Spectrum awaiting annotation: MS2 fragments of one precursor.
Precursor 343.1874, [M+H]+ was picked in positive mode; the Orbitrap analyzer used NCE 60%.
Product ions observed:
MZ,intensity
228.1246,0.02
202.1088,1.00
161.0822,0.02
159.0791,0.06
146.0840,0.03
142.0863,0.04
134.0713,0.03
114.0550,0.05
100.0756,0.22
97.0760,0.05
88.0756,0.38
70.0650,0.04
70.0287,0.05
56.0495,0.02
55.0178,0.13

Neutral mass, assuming [M+H]+: 343.1874 - 1.0073 = 342.1801 Da.
Candidates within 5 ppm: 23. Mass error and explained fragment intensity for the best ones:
C17H22N6O2 -0.9 ppm, 100%
C12H22F4N6O +2.9 ppm, 46%
C16H26N2O6 +3.0 ppm, 48%
C14H23FN6O3 -4.2 ppm, 53%
Assigned: C17H22N6O2; ppm error -0.9; rings + double bonds 10.
Assigned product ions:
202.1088 C10H12N5+, loss of C7H11NO2
100.0756 C5H10NO+, loss of C12H13N5O; methylene-morpholinium
97.0760 C5H9N2+, loss of C12H14N4O2
88.0756 C4H10NO+, loss of C13H13N5O
55.0178 C3H3O+, loss of C14H20N6O
Observed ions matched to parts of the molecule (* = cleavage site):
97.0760 *n1nc(C)cc1C
88.0756 *N1CCOCC1
Structure: Cc1cc(C)n(-c2cc(N3CC(C(=O)N4CCOCC4)C3)ncn2)n1 (C17H22N6O2).
